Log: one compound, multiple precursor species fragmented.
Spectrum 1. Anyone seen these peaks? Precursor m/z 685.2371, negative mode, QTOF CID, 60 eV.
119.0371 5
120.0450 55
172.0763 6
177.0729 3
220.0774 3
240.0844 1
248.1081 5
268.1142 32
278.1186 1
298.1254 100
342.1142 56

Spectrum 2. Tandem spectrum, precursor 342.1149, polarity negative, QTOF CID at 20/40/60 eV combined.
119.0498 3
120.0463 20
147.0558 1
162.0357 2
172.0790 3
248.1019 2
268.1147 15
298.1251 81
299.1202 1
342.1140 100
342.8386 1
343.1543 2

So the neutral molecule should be 343.1222 from 685.2371 as [2M-H]-, 343.1222 from 342.1149 as [M-H]-.
FORMULA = C19H18FNO4
FRAGMENTS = from the [M-H]- precursor, 298.1251 C18H17FNO2-, 268.1147 C17H15FNO-
SMILES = O=C(O)c1cccc(C(=O)NC2(c3cccc(F)c3)CCOCC2)c1
